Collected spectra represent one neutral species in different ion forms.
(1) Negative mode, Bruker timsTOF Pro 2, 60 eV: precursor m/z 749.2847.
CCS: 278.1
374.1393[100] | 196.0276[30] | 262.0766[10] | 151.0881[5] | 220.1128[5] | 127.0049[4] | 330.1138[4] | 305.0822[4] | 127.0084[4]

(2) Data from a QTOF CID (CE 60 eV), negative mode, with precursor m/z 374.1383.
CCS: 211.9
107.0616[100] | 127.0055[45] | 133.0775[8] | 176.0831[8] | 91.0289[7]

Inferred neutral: 375.1460 from 749.2847 as [2M-H]-, 375.1456 from 374.1383 as [M-H]-
{"formula": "C18H22ClN5O2", "fragments": "from the [M-H]- precursor, 176.0831 C9H10N3O-, 133.0775 C8H9N2-, 127.0055 C5H4ClN2-, 107.0616 C6H7N2-, 91.0289 C5H3N2-", "name": "rac-1-(5-chloropyridin-2-yl)-4-[(5R,7S)-5,7-dimethyl-1H,4H,5H,7H-pyrano[3,4-c]pyrazole-3-carbonyl]piperazine", "smiles": "CC1Cc2c(C(=O)N3CCN(c4ccc(Cl)cn4)CC3)n[nH]c2C(C)O1"}
